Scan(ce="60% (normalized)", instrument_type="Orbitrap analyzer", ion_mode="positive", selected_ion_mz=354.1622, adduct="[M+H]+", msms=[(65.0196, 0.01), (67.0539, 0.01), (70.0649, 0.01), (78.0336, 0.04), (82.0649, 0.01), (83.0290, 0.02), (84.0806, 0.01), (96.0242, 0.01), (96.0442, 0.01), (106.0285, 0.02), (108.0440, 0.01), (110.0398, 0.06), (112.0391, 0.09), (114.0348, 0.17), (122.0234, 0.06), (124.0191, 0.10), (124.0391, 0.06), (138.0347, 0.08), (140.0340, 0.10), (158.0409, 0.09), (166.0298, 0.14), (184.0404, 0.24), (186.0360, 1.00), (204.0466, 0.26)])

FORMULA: C17H21F2N3O3
SMILES: O=C(NC1CC1)C1CCCN(C(=O)c2cccnc2OCC(F)F)C1
